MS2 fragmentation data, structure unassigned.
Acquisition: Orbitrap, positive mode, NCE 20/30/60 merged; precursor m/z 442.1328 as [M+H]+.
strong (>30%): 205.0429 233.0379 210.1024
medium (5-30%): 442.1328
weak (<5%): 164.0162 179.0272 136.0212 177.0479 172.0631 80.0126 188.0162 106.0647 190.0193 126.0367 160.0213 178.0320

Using [M+H]+, the arithmetic 442.1328 - 1.0073 gives 441.1255 Da for M.
Of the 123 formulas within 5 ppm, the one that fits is C24H19N5O2S (-1.0 ppm, RDBE 18).
Assign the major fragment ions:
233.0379 C11H9N2O2S+, loss of C13H11N3
210.1024 C13H12N3+, loss of C11H8N2O2S
205.0429 C10H9N2OS+, loss of C14H11N3O
179.0272 C8H7N2OS+, loss of C16H13N3O
177.0479 C9H9N2S+, loss of C15H11N3O2
Cleaved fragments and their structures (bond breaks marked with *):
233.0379 *C(=O)C(C)n1nc(-c2cccs2)ccc1=O
210.1024 *Nc1ccccc1-c1cn2ccccc2n1
205.0429 *C(C)n1nc(-c2cccs2)ccc1=O
179.0272 *n1nc(-c2cccs2)ccc1=O
ID: c1ccc(-c2cn3ccccc3n2)c(NC(=O)C(C)n2nc(-c3cccs3)ccc2=O)c1  FORMULA: C24H19N5O2S
